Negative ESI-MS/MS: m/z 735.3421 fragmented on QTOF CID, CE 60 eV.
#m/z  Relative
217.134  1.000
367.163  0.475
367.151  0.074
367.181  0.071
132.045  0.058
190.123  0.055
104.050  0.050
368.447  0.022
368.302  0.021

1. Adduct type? [2M-H]-
2. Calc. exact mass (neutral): 368.1736
3. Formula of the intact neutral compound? C21H24N2O4
4. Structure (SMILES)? CC1CN(C(C)C(=O)NCc2ccc(C(=O)O)cc2)Cc2ccccc2O1
